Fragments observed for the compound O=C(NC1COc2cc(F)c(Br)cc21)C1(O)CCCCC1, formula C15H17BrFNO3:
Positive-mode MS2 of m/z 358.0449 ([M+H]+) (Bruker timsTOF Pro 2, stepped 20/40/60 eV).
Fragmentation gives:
<mz>81.0709 83.0864 99.0823 107.0300 108.0378 108.0816 109.0651 116.1078 126.0920 136.0324 144.1025 214.9520</mz>
<abundance>0.13 0.22 0.04 0.03 0.02 0.09 0.04 0.04 1.00 0.39 0.48 0.11</abundance>
<annotation>"C6H9+" "C6H11+" "C6H11O+" "C7H4F+" "C7H5F+" "" "C7H9O+" "C6H14NO+" "C7H12NO+" "C8H5FO+" "C7H14NO2+" "C8H5BrFO+"</annotation>
CCS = 172.8
